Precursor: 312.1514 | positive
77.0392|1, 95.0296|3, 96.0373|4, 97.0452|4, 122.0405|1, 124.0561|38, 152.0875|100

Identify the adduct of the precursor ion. [M+H]+. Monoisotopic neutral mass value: 311.1434. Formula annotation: C18H18FN3O. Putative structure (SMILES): c1ccc(-c2nnc(CN(CC)c3ccc(F)cc3)o2)c(C)c1. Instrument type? Bruker timsTOF Pro 2. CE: 20/40/60 eV combined. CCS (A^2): 178.9.
